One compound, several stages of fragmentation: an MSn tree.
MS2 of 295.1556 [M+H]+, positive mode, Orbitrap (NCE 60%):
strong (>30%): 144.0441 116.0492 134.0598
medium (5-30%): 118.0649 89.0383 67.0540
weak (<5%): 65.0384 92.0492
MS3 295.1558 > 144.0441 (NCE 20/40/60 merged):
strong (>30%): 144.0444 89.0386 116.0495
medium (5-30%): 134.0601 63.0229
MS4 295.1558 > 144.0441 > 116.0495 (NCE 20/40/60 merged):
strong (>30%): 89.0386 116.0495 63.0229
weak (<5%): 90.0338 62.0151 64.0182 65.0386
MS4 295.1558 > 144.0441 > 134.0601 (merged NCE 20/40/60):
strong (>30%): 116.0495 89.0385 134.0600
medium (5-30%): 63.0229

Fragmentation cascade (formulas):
C17H19N4O+ -(C8H13N3)-> C9H6NO+ -(CO)-> C8H6N+
FORMULA	C17H18N4O
SMILES	O=C(NC1CC(Cn2cccn2)C1)c1cc2ccccn2c1
